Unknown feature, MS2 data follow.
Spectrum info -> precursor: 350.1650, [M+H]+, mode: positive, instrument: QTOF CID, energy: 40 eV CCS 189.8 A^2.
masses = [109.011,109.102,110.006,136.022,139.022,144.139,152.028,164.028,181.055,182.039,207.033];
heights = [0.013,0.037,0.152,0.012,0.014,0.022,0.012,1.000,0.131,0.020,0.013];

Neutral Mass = 349.1572
Formula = C16H23N5O2S
Smiles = C1CCCC(C(CO)NC(=O)NCc2nc(-c3cccs3)n[nH]2)C1
